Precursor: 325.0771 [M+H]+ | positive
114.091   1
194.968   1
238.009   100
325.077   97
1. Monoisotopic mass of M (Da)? 324.0699
2. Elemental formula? C15H17ClN2O2S
3. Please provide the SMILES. C1CN(CCNC(=O)c2sc3ccccc3c2Cl)CCO1
4. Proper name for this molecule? 3-chloro-N-[2-(morpholin-4-yl)ethyl]-1-benzothiophene-2-carboxamide
5. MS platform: Orbitrap ID-X
6. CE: NCE 20
